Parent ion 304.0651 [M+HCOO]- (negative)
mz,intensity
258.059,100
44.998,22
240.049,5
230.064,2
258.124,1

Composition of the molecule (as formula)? C14H13NO2S. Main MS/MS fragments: 258.059 C14H12NO2S-, 240.049 C14H10NOS-. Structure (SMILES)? c1(C(=O)NC2c3ccccc3CC2O)ccsc1. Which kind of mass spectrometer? Orbitrap ID-X. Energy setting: NCE 15%.
